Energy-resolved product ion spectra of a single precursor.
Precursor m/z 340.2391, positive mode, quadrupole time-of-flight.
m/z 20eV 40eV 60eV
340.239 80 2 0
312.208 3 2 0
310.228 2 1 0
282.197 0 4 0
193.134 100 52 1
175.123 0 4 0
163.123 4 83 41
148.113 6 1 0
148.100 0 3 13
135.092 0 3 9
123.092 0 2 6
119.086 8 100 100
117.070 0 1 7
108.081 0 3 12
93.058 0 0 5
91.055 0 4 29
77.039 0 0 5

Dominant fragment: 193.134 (C11H17N2O+) at low energy, 119.086 (C9H11+) at high energy.
adduct: [M+H]+
formula: C21H29N3O
smiles: CCn1cnc2c1CCN(Cc1cc(C)ccc1C)C21CCOCC1
